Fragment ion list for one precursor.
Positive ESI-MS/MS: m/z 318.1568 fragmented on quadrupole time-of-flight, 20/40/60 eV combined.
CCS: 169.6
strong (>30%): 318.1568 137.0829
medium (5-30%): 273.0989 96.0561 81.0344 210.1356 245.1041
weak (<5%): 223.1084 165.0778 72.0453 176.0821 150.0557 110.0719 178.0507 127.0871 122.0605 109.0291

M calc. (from [M+H]+): 318.1568 - 1.0073 = 317.1495 Da
Searched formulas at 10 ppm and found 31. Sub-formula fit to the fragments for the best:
C12H20FN5O4 -1.3 ppm, 98%
C15H19N5O3 +2.3 ppm, 100%
C13H24N3O4P -2.9 ppm, 96%
C10H20ClN9O +5.0 ppm, 98%
C9H20N9O2P +5.6 ppm, 100%
Result: C15H19N5O3 (+2.3 ppm, RDBE 9). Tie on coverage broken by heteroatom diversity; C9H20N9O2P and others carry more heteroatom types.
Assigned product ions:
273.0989 C13H13N4O3+, loss of dimethylamine or ethylamine (C2H7N)
245.1041 C12H13N4O2+, loss of C3H7NO
223.1084 C11H15N2O3+, loss of C4H5N3
210.1356 C9H16N5O+, loss of C6H4O2
137.0829 C6H9N4+, loss of C9H11NO3
96.0561 C4H6N3+, loss of C11H14N2O3
81.0344 C5H5O+, loss of C10H15N5O2
The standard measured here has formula C15H19N5O3 and structure Cc1nnc2n1CC(C(=O)N(C)C)N(C(=O)Cc1ccoc1)C2.
